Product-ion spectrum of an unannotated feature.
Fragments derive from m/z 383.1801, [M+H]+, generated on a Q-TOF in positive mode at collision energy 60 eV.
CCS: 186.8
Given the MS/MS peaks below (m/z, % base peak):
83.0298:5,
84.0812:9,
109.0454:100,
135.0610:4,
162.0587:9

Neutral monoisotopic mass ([M+H]+): 383.1801 - 1.0073 = 382.1728 Da
Accurate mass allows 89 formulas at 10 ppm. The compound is C19H27FN2O3S (+0.5 ppm, 7 rings plus double bonds).
Interpretation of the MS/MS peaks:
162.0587 C6H12NO2S+, loss of C13H16FNO
135.0610 C9H8F+, loss of C10H20N2O3S
109.0454 C7H6F+, loss of C12H22N2O3S; fluorobenzyl
84.0812 C5H10N+, loss of C14H18FNO3S; tetrahydropyridinium (piperidine type)
Give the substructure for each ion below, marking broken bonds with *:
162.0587 *C1CCCN(S(C)(=O)=O)C1
109.0454 *C(*)c1ccc(F)cc1
84.0812 *C1CCCN(*)C1
Assigned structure CS(=O)(=O)N1CCCC(C(=O)NC(c2ccc(F)cc2)C2CCCC2)C1; molecular formula C19H27FN2O3S.
